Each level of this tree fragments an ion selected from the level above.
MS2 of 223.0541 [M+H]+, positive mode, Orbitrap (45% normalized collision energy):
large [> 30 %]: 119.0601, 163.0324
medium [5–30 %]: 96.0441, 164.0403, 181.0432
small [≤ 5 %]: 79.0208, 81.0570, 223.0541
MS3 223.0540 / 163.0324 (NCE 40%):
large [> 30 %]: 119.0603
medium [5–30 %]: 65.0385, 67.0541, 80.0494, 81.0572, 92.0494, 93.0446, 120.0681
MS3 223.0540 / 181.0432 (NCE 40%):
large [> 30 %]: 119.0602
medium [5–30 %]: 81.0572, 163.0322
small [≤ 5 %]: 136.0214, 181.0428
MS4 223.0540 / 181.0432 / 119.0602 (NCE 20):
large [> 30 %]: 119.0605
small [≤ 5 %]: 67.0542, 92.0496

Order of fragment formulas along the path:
C10H11N2O2S+, minus C2H4O2 gives C8H7N2S+
C10H11N2O2S+, minus C2H2O gives C8H9N2OS+, minus CH2OS gives C7H7N2+
1. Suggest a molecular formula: C10H10N2O2S
2. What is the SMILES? c1(C)cc(C)nc2sc(C(=O)O)c(N)c12
